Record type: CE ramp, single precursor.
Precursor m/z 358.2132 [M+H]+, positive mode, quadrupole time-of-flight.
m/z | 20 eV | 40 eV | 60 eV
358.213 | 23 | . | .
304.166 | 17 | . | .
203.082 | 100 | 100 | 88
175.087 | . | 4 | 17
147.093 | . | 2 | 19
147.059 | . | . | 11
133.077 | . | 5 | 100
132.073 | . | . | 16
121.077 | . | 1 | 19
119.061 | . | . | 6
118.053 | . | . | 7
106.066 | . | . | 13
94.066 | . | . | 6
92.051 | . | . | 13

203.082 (C11H11N2O2+) is most intense at low collision energy but is overtaken by 133.077 (C8H9N2+) at high collision energy.
Main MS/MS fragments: 304.166 C16H22N3O3+, 203.082 C11H11N2O2+, 175.087 C10H11N2O+, 147.093 C9H11N2+, 133.077 C8H9N2+, 121.077 C7H9N2+, 106.066 C7H8N+, 92.051 C6H6N+. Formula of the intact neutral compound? C20H27N3O3. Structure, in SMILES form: CN1CCC(=O)Nc2cc(C(=O)N3CCCC(OCC4CC4)C3)ccc21.
